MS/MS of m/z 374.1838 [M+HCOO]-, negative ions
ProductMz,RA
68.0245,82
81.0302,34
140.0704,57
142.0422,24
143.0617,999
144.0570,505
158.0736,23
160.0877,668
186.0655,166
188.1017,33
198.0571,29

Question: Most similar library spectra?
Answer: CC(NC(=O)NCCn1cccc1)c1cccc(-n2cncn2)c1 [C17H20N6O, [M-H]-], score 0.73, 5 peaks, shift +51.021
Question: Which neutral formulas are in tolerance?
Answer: C17H23N5O2 (+1.3 ppm), C9H27N7O4S (+3.3 ppm), C15H28N3O3P (-3.7 ppm); 26 CHNOPSFCl formulas within 10 ppm
Question: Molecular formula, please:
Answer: C17H23N5O2
Question: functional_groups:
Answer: alcohol, urea, benzene ring
Question: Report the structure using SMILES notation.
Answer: CC(NC(=O)NC1(CO)CCCC1)c1cccc(-n2cncn2)c1
Question: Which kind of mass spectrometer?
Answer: Bruker timsTOF Pro 2
Question: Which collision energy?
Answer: 60 eV
Question: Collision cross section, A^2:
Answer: 190.4
